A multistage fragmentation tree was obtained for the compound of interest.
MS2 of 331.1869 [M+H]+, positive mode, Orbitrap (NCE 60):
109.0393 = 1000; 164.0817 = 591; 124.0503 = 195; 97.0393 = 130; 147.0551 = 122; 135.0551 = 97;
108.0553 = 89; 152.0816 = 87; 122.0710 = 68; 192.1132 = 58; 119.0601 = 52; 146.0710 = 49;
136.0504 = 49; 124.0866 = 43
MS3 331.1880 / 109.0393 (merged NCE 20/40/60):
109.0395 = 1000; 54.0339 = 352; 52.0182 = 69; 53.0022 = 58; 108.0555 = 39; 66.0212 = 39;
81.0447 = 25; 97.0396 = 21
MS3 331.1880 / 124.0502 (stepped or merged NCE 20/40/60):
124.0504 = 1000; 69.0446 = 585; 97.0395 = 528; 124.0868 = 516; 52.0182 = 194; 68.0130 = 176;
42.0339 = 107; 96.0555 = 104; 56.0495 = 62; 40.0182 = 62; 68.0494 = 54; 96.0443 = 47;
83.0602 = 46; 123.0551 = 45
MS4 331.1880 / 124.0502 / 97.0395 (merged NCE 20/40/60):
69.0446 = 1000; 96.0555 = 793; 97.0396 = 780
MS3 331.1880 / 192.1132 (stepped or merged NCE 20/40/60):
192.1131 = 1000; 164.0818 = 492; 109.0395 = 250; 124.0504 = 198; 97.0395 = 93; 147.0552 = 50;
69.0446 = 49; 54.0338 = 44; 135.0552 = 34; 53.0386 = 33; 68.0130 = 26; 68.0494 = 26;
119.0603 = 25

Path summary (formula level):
C16H23N6O2+, minus C11H18N4O gives C5H5N2O+
C16H23N6O2+, minus C11H17N3O gives C5H6N3O+, minus CHN gives C4H5N2O+
C16H23N6O2+, minus C6H9N3O gives C10H14N3O+
1. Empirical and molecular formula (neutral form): C16H22N6O2
2. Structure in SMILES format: CCOc1nccnc1N1CCC(N(C)C(=O)c2ccnn2C)C1
3. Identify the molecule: N~5~-[1-(3-ETHOXY-2-PYRAZINYL)TETRAHYDRO-1H-PYRROL-3-YL]-N~5~,1-DIMETHYL-1H-PYRAZOLE-5-CARBOXAMIDE
